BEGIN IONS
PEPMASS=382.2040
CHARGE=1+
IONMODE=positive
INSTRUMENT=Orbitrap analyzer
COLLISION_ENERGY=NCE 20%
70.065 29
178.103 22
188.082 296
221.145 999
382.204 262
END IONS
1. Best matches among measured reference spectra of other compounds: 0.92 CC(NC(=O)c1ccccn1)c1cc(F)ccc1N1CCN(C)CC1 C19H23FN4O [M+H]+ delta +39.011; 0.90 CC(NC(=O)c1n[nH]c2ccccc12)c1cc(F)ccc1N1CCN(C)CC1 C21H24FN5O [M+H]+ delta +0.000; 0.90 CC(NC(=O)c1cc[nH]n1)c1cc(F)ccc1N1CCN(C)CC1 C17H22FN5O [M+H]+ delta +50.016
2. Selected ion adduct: [M+H]+
3. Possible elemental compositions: C21H24FN5O (+0.6 ppm), C18H33F2NOS2 (-1.2 ppm), C16H24F5N5 (+4.0 ppm), C20H28FNO5 (+4.1 ppm), C17H33Cl2N3O2 (+4.6 ppm); 26 CHNOPSFCl formulas within 5 ppm
4. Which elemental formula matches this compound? C21H24FN5O
5. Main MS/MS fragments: 221.145 C13H18FN2+, 188.082 C10H10N3O+
6. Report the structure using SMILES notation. CC(NC(=O)c1cn2ccccc2n1)c1cc(F)ccc1N1CCN(C)CC1
